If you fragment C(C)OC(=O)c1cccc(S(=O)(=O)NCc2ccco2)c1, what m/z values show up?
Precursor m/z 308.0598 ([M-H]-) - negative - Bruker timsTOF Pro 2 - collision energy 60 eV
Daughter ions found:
<mz>63.963 64.971 67.018 76.032 91.041 92.025 94.995 120.021 149.063 156.012 160.007 228.032</mz>
<I>100 10 30 23 10 11 33 43 18 15 8 8</I>
<ann>"O2S-" "HO2S-" "C4H3O-" "C6H4-" "" "C6H4O-" "C5H3S-" "C7H4O2-" "" "C6H6NO2S-" "C5H6NO3S-" "C9H10NO4S-"</ann>
CCS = 173.1
